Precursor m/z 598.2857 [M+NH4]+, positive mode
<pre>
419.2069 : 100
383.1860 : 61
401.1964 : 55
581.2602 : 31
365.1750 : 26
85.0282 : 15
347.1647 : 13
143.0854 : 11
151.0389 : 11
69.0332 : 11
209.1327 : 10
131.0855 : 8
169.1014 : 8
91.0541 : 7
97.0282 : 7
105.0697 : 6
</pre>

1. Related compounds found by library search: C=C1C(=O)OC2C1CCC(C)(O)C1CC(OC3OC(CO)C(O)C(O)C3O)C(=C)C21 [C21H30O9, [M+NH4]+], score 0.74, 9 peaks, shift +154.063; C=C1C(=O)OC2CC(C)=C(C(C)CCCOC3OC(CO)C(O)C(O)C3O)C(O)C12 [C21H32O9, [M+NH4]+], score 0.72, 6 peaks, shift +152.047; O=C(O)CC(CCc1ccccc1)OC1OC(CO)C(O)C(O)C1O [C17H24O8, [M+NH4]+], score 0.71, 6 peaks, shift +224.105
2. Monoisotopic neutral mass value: 580.2520
3. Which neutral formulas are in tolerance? C29H40O12 (-0.2 ppm), C18H33F5N10O6 (+2.4 ppm), C17H38ClFN10O9 (+4.0 ppm); 260 CHNOPSFCl formulas within 5 ppm
4. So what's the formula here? C29H40O12
5. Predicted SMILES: CC12CCC3C(CCC4(OC5OC(CO)C(O)C(O)C5O)C5OC5CCC34O)C1(O)CC(O)C2c1ccc(=O)oc1
6. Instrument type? Orbitrap ID-X, MSn scans merged into one pseudo-MS2
7. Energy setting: merged NCE 15/20/40/60
